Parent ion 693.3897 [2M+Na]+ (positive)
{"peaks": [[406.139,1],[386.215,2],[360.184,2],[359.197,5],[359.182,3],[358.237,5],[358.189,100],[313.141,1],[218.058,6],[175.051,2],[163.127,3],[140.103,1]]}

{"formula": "C18H26FN3O2", "smiles": "CC(CNC(=O)N1CCC(N2CCCC2)C1)Oc1ccccc1F", "instrument": "Bruker timsTOF Pro 2", "collision_energy": "stepped 20/40/60 eV", "ccs": "263.6"}
